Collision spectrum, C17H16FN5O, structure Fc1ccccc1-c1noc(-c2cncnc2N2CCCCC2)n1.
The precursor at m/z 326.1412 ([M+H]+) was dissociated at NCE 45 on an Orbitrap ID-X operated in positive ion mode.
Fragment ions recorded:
80.0368 = 199; 84.0806 = 223; 109.0633 = 127; 121.0633 = 95; 122.0711 = 257; 134.0712 = 149; 135.0789 = 242; 146.0599 = 129; 162.1025 = 865; 163.1103 = 590; 190.0975 = 532; 326.1410 = 999
